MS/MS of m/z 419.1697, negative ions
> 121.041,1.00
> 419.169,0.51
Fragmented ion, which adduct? [M-H]-. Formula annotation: C21H23F3N4O2. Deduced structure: O=C(NCCC(=O)N1CCN(Cc2cccc(C(F)(F)F)c2)CC1)c1ccncc1. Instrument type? Bruker timsTOF Pro 2. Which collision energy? 20/40/60 eV combined. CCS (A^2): 200.0.
